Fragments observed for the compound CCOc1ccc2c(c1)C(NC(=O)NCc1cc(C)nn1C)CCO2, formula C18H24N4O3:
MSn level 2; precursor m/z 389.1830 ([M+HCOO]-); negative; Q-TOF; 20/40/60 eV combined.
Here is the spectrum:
343.178 100
163.064 76
192.103 52
134.024 27
135.033 13
108.021 7
133.017 2
137.060 2
